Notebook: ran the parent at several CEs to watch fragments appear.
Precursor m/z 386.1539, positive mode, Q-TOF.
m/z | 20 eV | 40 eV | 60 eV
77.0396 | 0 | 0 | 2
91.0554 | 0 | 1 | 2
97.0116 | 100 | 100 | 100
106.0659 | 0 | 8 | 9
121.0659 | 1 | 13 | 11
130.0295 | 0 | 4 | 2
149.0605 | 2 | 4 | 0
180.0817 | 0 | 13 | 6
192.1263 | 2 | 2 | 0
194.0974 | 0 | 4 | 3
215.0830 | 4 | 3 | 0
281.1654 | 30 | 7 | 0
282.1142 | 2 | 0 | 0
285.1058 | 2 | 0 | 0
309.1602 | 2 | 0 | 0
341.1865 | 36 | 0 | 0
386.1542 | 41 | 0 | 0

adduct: [M+H]+
fragments: 97.0116 C5H5S+
formula: C20H23N3O3S
smiles: CCCn1nc(C(=O)N(CCOC)Cc2cccs2)c2ccccc2c1=O
